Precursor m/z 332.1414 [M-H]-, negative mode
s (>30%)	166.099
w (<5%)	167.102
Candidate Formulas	C17H20FN3O3 (-0.6 ppm), C12H24ClN7S (-4.7 ppm), C17H23N3O2S (-7.3 ppm), C9H21F2N5O6 (+8.1 ppm), C14H24ClN3O4 (+9.4 ppm); 47 CHNOPSFCl formulas within 10 ppm
Formula	C17H20FN3O3
Smiles	Cc1nn(C(C)C)cc1C(=O)NCC(C(=O)O)c1ccc(F)cc1
Instrument	Bruker timsTOF Pro 2
Collision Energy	20 eV
Ccs	192.8
